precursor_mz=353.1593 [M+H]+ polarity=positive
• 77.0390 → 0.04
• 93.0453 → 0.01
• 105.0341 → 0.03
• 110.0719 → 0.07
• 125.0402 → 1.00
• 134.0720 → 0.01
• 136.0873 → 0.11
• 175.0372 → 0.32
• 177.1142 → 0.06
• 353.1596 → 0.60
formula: C17H19F3N4O
diagnostic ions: 77.0390 = phenyl
smiles: Cc1nccnc1N1CCN(Cc2ccc(OC(F)F)c(F)c2)CC1
instrument: Bruker timsTOF Pro 2
collision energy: 20/40/60 eV combined
ccs: 179.2
